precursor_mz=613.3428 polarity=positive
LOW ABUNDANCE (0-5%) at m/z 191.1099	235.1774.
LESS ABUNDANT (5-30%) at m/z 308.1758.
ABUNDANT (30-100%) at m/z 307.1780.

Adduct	[2M+H]+
Formula	C15H22N4O3
Fragments	307.1780 C15H23N4O3+
Groups	lactone; tertiary amine; morpholine
Smiles	c1cnnc(N(C)CC2CN(C3CC(C)OC3=O)CCO2)c1
Instrument	Bruker timsTOF Pro 2
Collision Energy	20 eV
